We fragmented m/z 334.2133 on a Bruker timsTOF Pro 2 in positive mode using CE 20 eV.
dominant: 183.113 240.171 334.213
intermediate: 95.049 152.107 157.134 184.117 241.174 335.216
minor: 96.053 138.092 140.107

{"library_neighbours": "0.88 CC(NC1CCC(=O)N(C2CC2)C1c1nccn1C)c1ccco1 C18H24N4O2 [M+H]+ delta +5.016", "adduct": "[M+H]+", "formula": "C18H27N3O3", "name": "1-cyclopropyl-1-[1-(furan-2-yl)ethyl]-3-({hexahydro-1H-pyrrolo[2,1-c][1,4]oxazin-3-yl}methyl)urea", "smiles": "CC(c1ccco1)N(C(=O)NCC1CN2CCCC2CO1)C1CC1"}
